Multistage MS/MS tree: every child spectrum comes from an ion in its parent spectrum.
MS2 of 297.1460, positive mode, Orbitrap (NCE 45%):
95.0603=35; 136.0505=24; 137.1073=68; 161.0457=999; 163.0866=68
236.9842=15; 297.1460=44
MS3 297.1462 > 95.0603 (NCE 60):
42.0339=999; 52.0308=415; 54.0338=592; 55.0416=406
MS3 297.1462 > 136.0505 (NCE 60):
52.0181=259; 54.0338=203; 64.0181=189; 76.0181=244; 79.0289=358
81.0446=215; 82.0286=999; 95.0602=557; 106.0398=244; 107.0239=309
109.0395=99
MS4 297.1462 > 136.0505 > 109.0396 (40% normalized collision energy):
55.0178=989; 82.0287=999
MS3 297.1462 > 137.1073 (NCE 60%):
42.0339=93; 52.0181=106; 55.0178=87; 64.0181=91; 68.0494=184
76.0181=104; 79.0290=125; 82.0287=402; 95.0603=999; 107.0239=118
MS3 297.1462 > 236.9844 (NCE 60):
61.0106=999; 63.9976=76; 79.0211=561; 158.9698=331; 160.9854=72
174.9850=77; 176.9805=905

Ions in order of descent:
C15H17N6O+ -(C10H10N4O)-> C5H7N2+
C15H17N6O+ -(C9H11N3)-> C6H6N3O+ -(CHN)-> C5H5N2O+
C15H17N6O+ -(C7H4N4O)-> C8H13N2+
ADDUCT: [M+H]+
FORMULA: C15H16N6O
SMILES: Cn1nc2c(c1C(=O)Nc1ccc3ncnn3c1)CCCC2
